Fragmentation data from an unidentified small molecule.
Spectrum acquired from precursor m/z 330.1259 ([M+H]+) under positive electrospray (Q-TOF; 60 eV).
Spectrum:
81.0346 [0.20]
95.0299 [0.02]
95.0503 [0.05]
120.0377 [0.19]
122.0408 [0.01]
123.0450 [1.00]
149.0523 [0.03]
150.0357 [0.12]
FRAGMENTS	150.0357 C8H5FNO+
FORMULA	C17H16FN3O3
SMILES	c1(F)ccccc1C(NC(=O)c1cc(C)oc1C)c1noc(C)n1
